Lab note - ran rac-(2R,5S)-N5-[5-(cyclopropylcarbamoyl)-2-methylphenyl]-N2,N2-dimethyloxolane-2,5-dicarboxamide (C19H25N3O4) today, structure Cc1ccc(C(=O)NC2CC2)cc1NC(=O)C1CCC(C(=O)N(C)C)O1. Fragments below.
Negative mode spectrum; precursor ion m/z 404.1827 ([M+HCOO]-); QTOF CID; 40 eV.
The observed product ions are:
{"mz": [189.1032, 215.0823, 231.1141, 241.0981, 244.0857, 245.0927, 257.1292, 259.1095, 340.1689, 358.1783], "abundance": [49, 10, 2, 12, 3, 4, 4, 4, 3, 100]}
